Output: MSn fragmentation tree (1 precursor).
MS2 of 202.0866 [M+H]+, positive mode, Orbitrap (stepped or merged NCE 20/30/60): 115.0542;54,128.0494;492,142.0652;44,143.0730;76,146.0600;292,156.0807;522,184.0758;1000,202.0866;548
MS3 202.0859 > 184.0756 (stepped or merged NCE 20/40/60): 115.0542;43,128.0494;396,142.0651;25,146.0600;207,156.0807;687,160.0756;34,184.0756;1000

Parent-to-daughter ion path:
C12H12NO2+ -(H2O)-> C12H10NO+
Question: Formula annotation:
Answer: C12H11NO2
Question: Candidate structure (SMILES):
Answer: O=C(O)CCc1ccc2ccccc2n1
Question: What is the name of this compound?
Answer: 2-quinolinepropanoic acid
